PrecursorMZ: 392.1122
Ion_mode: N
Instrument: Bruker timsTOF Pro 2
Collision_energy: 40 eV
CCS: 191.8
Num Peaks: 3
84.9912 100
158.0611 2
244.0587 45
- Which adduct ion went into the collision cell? [M-H]-
- What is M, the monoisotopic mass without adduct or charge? 393.1188
- What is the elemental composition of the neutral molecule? C20H18F3NO4
- Exercise: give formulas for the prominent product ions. 244.0587 C11H9F3NO2-; 84.9912 CF3O-
- Candidate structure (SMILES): O=C(O)C(CNC(=O)C1CC1c1ccccc1OC(F)(F)F)c1ccccc1
